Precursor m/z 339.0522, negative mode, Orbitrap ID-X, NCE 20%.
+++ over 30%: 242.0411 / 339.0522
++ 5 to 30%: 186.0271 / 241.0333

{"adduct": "[M-H]-", "formula": "C14H11F3N4OS", "precursor_ion": "C14H10F3N4OS-", "smiles": "O=C(Cc1ccsc1)NCc1nnc2cc(C(F)(F)F)ccn12"}
